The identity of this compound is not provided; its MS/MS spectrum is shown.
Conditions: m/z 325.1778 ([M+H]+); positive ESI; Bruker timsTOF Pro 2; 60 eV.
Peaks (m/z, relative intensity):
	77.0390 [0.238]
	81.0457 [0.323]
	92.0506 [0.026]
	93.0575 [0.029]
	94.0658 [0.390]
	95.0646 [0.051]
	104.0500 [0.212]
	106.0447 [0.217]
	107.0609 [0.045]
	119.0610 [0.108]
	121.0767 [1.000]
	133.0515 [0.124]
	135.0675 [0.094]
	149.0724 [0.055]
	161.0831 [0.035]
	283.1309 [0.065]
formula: C17H20N6O
name: N-[1-(propan-2-yl)-1H-pyrazolo[3,4-b]pyridin-5-yl]-5H,6H,7H,8H-imidazo[1,5-a]pyridine-7-carboxamide
smiles: C(=O)(Nc1cnc2c(cnn2C(C)C)c1)C1CCn2cncc2C1
